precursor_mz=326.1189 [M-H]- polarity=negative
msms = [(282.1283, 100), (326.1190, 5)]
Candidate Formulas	C14H21N3O4S (+2.7 ppm), C15H22FN3S2 (+6.9 ppm), C11H25N3O4S2 (-7.6 ppm), C20H16F3N (+8.2 ppm), C14H18FN3O5 (+9.6 ppm); 50 CHNOPSFCl formulas within 10 ppm
Formula	C14H21N3O4S
Neutral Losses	CO2 (carbon dioxide) to 282.1283
Groups	carboxylic acid; sulfonamide; pyridine; piperidine
Name	2-(1-{[6-(dimethylamino)pyridin-3-yl]sulfonyl}piperidin-2-yl)acetic acid
Smiles	CN(C)c1ccc(S(=O)(=O)N2CCCCC2CC(=O)O)cn1
Instrument	Bruker timsTOF Pro 2
Collision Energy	20 eV
Ccs	176.3
